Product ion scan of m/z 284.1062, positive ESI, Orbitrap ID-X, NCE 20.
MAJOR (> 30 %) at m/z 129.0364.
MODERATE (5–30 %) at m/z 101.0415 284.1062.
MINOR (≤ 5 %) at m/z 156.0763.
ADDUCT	[M+H]+
FORMULA	C12H17N3O3S
SMILES	O=C(O)c1cc(CCNC(=O)C2CCSCC2)[nH]n1
